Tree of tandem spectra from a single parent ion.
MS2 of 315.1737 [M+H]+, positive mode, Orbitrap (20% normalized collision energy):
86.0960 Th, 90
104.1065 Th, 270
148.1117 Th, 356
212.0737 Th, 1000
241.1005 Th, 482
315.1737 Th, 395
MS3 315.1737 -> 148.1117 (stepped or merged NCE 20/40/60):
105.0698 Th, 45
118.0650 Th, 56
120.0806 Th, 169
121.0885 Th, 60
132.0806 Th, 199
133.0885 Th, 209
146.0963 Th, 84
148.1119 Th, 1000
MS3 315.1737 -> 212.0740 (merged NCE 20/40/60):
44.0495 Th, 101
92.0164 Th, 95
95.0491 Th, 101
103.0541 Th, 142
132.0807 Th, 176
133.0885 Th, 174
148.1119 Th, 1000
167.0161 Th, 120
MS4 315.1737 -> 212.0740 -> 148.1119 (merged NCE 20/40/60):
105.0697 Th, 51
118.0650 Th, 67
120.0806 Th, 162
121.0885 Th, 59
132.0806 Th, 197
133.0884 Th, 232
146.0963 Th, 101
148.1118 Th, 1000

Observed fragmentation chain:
C15H27N2O3S+ -(C5H13NO3S)-> C10H14N+
C15H27N2O3S+ -(C5H13NO)-> C10H14NO2S+ -(O2S)-> C10H14N+
1. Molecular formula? C15H26N2O3S
2. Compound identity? 4-{1-[(3-hydroxy-3-methylbutyl)amino]ethyl}-N,N-dimethylbenzene-1-sulfonamide
3. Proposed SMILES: CC(NCCC(C)(C)O)c1ccc(S(=O)(=O)N(C)C)cc1
